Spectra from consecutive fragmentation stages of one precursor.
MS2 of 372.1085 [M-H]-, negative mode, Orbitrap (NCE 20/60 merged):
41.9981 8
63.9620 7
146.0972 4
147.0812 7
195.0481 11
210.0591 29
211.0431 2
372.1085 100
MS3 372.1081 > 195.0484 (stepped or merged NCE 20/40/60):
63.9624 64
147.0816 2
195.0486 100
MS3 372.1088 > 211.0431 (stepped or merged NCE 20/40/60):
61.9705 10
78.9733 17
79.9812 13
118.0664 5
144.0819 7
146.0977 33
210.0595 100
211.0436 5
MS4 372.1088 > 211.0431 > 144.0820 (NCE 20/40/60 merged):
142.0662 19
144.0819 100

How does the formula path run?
C17H20F2NO4S- -(C7H9F2NO2)-> C10H11O2S-
Formula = C17H21F2NO4S
Name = 2,2-difluoro-2-(oxan-4-yl)-N-(5,6,7,8-tetrahydronaphthalene-2-sulfonyl)acetamide
Smiles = O=C(NS(=O)(=O)c1ccc2c(c1)CCCC2)C(F)(F)C1CCOCC1
